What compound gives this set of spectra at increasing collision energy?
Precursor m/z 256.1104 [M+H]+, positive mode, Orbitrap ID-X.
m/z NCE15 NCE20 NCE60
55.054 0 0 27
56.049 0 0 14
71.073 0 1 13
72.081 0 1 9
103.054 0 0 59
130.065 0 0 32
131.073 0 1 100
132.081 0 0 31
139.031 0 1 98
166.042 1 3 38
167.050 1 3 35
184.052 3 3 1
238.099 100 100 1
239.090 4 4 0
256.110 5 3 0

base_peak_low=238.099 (C13H17ClNO+); base_peak_high=131.073 (C9H9N+)
Candidate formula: C13H18ClNO2
Compound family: Organoheterocyclic compounds > Oxazinanes
Structure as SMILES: CC1NC(C)(C)COC1(O)c1cccc(Cl)c1
Name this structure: Radafaxine
